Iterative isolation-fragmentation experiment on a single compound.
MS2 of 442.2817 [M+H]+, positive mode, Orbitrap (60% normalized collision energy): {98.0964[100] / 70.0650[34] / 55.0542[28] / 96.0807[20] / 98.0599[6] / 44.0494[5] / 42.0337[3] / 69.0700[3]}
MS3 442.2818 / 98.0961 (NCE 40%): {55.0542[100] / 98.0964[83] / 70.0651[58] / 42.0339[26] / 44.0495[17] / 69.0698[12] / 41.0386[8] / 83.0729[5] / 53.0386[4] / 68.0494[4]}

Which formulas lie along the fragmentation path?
C24H36N5O3+, minus C18H24N4O3 gives C6H12N+
formula	C24H35N5O3
smiles	CC(C)CN(C(=O)C1CN(Cc2nc3ccccc3c(=O)[nH]2)CCO1)C1CCN(C)CC1
